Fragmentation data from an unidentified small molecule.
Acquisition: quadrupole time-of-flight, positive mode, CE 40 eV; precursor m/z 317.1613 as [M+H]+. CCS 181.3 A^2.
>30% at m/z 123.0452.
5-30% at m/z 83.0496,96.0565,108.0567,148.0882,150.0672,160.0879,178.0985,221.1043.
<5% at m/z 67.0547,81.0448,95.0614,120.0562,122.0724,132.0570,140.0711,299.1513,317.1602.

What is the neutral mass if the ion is [M+H]+? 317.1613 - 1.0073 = 316.1540 Da.
36 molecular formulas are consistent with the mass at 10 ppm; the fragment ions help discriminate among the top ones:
C9H20N10OS -0.6 ppm, 100%
C16H20N4O3 +1.5 ppm, 100%
C13H21FN4O4 -2.1 ppm, 100%
C14H25N2O4P -3.7 ppm, 100%
C11H21ClN8O +4.2 ppm, 100%
Coverage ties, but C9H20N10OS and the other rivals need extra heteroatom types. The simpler C16H20N4O3 is right (+1.5 ppm; RDBE 9).
Fragments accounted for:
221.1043 C10H13N4O2+, loss of C6H8O
178.0985 C9H12N3O+, loss of C7H9NO2
123.0452 C7H7O2+, loss of C9H14N4O
108.0567 C5H6N3+, loss of C11H15NO3
96.0565 C4H6N3+, loss of C12H15NO3
Structural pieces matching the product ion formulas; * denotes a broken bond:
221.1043 *C(=O)NC1CCOCC1Nc1ccncn1
178.0985 *C1CCOCC1Nc1ccncn1
123.0452 *C(=O)c1oc(C)cc1C
108.0567 *C(*)Nc1ccncn1
Formula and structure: C16H20N4O3; Cc1cc(C)c(C(=O)NC2CCOCC2Nc2ccncn2)o1
